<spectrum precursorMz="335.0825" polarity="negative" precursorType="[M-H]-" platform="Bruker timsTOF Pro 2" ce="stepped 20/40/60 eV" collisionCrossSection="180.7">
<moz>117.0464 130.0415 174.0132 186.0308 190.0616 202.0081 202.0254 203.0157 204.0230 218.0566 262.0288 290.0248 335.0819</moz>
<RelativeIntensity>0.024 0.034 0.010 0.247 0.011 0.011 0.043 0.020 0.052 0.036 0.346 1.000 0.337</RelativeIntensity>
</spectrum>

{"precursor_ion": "C14H15N4O4S-", "neutral_losses": "C2H7N (dimethylamine or ethylamine) to 290.0248", "formula": "C14H16N4O4S", "name": "methyl 2-{[(dimethylcarbamoyl)methyl]sulfanyl}-7-methyl-4-oxo-3H,4H-pyrido[2,3-d]pyrimidine-5-carboxylate", "smiles": "COC(=O)c1cc(C)nc2nc(SCC(=O)N(C)C)[nH]c(=O)c12"}
